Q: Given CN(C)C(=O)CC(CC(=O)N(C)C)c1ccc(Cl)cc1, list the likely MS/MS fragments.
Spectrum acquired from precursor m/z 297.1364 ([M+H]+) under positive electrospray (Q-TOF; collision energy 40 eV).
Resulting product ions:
{"peaks": [[72.0443, 56], [115.0542, 2], [125.0154, 4], [137.0159, 11], [144.0573, 5], [151.0314, 15], [165.0105, 100], [168.0579, 3], [179.0263, 4], [181.0418, 4], [182.0733, 6], [224.0844, 53], [252.0781, 3]]}
Collision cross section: 166.5
